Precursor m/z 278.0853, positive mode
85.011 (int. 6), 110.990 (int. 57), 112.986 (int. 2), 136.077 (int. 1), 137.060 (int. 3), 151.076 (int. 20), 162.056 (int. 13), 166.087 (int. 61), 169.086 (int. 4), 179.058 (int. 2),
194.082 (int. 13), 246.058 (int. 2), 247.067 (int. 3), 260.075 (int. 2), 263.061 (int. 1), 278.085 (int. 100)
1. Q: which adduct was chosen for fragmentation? [M+H]+
2. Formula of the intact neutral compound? C14H15NO3S
3. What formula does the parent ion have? C14H16NO3S+
4. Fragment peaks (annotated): 247.067 C13H13NO2S+, 194.082 C10H12NO3+, 166.087 C9H12NO2+, 162.056 C9H8NO2+, 151.076 C9H11O2+, 110.990 C5H3OS+, 85.011 C4H5S+
5. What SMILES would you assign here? COc1cc(C)c(NC(=O)c2cccs2)cc1OC
6. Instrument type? Bruker timsTOF Pro 2
7. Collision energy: 20 eV
8. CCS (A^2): 163.6
